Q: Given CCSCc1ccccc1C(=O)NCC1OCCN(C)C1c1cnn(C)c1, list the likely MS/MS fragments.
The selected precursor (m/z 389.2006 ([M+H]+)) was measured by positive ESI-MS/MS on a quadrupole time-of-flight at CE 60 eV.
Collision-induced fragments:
91.0545 ... 30.7 <C7H7+>
94.0652 ... 3.6 <C6H8N+>
95.0608 ... 19.5 <C5H7N2+>
109.0763 ... 21.6 <C6H9N2+>
112.0759 ... 9.9 <C6H10NO+>
118.0417 ... 5.1
119.0609 ... 2.1 <C7H7N2+>
121.0760 ... 2.3 <C7H9N2+>
123.0921 ... 5.7 <C7H11N2+>
125.0713 ... 11.2 <C6H9N2O+>
135.0919 ... 2.5 <C8H11N2+>
148.0875 ... 6.4 <C8H10N3+>
151.0215 ... 100.0 <C8H7OS+>
151.1111 ... 2.5
153.0172 ... 5.5
178.0986 ... 2.1 <C9H12N3O+>
179.0536 ... 2.5 <C10H11OS+>
